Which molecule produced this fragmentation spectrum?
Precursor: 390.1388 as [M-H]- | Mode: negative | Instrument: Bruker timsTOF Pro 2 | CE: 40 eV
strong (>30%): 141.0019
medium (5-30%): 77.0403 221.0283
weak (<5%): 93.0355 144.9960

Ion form [M-H]-; neutral M computed as 390.1388 + 1.0073 = 391.1461.
Of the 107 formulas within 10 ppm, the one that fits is C20H25NO5S (+1.9 ppm, RDBE 9).
Main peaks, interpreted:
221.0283 C11H9O3S-, loss of C9H15NO2
141.0019 C6H5O2S-, loss of C14H19NO3
77.0403 C6H5-, loss of C14H19NO5S
What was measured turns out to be O=C(NCC1(O)CCCCCC1)c1occc1CS(=O)(=O)c1ccccc1, i.e. C20H25NO5S.
